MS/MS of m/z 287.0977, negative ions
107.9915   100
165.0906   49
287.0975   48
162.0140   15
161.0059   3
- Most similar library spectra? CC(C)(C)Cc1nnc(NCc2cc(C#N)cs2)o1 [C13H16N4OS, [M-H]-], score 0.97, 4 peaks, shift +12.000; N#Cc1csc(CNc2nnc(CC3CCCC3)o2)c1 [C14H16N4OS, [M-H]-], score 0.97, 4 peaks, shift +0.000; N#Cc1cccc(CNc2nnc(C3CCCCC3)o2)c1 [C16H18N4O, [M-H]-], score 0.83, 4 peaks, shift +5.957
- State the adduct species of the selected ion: [M-H]-
- What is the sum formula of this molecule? C14H16N4OS
- Identify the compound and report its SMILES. N#Cc1csc(CNc2nnc(C3CCCCC3)o2)c1
- Instrument: Bruker timsTOF Pro 2
- Which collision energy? 20 eV
- CCS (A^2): 176.2
